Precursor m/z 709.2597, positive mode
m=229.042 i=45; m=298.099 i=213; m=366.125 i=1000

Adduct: [2M+Na]+
Formula: C18H21N3O2S
Groups: tertiary amine, pyrrolidine, thiophene, pyrimidine
Smiles: Cc1sc2nc(C(C)N3CC4C5C=CC(O5)C4C3)[nH]c(=O)c2c1C
Instrument: Bruker timsTOF Pro 2
Collision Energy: stepped 20/40/60 eV
Ccs: 246.7
